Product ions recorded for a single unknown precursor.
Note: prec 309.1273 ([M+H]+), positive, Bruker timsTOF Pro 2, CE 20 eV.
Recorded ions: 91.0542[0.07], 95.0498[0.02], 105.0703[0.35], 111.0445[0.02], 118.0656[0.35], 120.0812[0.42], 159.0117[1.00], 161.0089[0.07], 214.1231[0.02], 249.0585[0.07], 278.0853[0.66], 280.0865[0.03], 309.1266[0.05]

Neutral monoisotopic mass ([M+H]+): 309.1273 - 1.0073 = 308.1200 Da
Mass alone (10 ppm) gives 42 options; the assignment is C15H20N2O3S, error +1.8 ppm, RDBE 7.
Fragment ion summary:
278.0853 C14H16NO3S+, loss of methylamine (CH5N)
249.0585 C13H13O3S+, loss of C2H8N2
159.0117 C6H7O3S+, loss of C9H14N2
120.0812 C8H10N+, loss of C7H11NO3S
118.0656 C8H8N+, loss of C7H13NO3S
105.0703 C8H9+, loss of C7H12N2O3S
91.0542 C7H7+, loss of C8H14N2O3S; benzyl/tropylium
Substructures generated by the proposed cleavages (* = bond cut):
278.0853 *Cc1ccc(CNS(=O)(=O)c2cc(C)oc2C)cc1
159.0117 *S(=O)(=O)c1cc(C)oc1C
120.0812 *c1ccc(CNC)cc1
118.0656 *c1ccc(CNC)cc1
Conclusion: 2,5-dimethyl-N-({4-[(methylamino)methyl]phenyl}methyl)furan-3-sulfonamide, C15H20N2O3S, CNCc1ccc(CNS(=O)(=O)c2cc(C)oc2C)cc1.
